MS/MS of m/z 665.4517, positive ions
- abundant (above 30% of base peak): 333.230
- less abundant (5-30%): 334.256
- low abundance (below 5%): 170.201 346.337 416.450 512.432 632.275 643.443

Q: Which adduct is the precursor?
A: [2M+H]+
Q: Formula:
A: C18H28N4O2
Q: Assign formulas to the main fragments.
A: 333.230 C18H29N4O2+
Q: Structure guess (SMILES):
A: CC(NC(N)=O)C(=O)NCc1ccc(CN2CCCCCC2)cc1
Q: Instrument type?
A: Bruker timsTOF Pro 2
Q: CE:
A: 40 eV
Q: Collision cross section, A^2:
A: 254.3
